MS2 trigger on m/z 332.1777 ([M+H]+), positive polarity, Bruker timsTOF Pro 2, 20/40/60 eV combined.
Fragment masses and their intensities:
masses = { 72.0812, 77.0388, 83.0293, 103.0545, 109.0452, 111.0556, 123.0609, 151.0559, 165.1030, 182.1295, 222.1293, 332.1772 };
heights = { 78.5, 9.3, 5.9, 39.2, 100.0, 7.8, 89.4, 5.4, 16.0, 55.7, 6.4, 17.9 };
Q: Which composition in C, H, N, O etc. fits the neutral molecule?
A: C18H22FN3O2
Q: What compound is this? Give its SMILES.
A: CC(C)C(NC(=O)CCc1ccc(F)cc1)c1nc(C2CC2)no1
Q: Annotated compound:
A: N-[1-(3-cyclopropyl-1,2,4-oxadiazol-5-yl)-2-methylpropyl]-3-(4-fluorophenyl)propanamide
